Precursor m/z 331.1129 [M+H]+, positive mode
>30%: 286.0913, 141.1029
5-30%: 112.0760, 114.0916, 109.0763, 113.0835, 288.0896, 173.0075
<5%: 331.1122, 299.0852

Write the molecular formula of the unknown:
C14H19FN2O4S
Identify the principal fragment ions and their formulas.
286.0913 C13H17FNO3S+; 141.1029 C7H13N2O+; 112.0760 C6H10NO+
Loss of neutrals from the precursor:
CH3NO (formamide (or NH3 + CO)) to 286.0913
Present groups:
amide, methoxy, sulfonamide, benzene ring, pyrrolidine, aryl fluoride
Suggested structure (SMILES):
COCC1(C(N)=O)CCCN1S(=O)(=O)c1ccc(F)cc1C
MS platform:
Bruker timsTOF Pro 2
Energy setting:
20 eV
Collision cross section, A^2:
166.0
